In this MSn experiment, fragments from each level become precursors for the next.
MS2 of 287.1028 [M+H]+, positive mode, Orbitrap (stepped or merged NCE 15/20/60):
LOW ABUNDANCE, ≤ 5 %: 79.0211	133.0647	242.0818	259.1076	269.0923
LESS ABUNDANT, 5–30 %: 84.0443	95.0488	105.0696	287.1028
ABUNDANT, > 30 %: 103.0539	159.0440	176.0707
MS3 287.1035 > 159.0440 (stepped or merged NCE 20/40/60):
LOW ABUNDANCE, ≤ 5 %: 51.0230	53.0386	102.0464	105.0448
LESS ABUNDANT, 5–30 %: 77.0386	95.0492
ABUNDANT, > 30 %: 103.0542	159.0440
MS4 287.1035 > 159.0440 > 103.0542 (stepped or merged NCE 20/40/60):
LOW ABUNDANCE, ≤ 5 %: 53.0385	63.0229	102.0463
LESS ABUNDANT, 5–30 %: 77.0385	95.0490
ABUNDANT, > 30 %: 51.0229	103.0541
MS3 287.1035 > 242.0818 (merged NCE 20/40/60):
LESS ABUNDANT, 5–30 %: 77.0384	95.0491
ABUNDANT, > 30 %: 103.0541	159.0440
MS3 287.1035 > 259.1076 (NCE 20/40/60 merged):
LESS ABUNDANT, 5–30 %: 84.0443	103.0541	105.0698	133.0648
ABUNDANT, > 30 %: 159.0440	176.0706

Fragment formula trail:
C15H15N2O4+ -(C5H8N2O2)-> C10H7O2+ -(C2O2)-> C8H7+
C15H15N2O4+ -(CH3NO)-> C14H12NO3+
C15H15N2O4+ -(CO)-> C14H15N2O3+
1. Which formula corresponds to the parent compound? C15H14N2O4
2. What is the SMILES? Cc1ccc2oc(C(=O)NC3CCC(=O)NC3=O)cc2c1
